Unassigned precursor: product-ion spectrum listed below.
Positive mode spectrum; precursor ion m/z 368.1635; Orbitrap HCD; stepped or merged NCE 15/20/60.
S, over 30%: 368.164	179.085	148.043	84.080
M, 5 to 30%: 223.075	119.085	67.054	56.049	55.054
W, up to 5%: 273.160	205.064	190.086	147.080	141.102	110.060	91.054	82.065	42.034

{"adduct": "[M+H]+", "formula": "C17H25N3O4S", "groups": "sulfonamide; urea; benzene ring; piperidine", "smiles": "CNS(=O)(=O)C1CCN(C(=O)NC2COc3c(C)cccc3C2)CC1"}
